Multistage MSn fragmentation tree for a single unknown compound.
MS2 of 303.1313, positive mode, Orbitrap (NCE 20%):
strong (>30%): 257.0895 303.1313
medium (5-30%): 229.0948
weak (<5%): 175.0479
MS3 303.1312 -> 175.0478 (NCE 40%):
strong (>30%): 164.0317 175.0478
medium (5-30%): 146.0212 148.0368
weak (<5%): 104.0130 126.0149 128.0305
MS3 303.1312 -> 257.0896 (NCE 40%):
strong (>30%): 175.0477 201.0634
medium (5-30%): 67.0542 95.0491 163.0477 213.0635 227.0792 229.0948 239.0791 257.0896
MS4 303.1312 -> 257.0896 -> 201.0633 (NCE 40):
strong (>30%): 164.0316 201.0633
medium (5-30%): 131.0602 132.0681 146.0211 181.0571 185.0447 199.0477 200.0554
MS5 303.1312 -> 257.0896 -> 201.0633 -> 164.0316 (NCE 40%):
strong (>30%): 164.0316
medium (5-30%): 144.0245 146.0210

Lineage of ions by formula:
C14H18F3N2O2+ -(C7H12O2)-> C7H6F3N2+
C14H18F3N2O2+ -(C2H6O)-> C12H12F3N2O+ -(C3H4O)-> C9H8F3N2+ -(FH4N)-> C9H4F2N+
{"adduct": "[M+H]+", "formula": "C14H17F3N2O2", "smiles": "CCOC(=O)C1CCN(c2ccc(C(F)(F)F)cn2)CC1"}
